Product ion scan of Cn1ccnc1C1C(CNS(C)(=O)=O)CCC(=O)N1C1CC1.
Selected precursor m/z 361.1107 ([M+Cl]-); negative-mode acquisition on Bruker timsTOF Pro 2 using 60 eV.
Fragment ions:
(78.972,79)
(78.985,88) "CH3O2S-"
(83.050,40) "C5H7O-"
(93.997,999) "CH4NO2S-"
(107.050,60) "C7H7O-"
(135.093,46) "C8H11N2-"
(145.077,53) "C9H9N2-"
(269.102,63)
CCS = 258.9
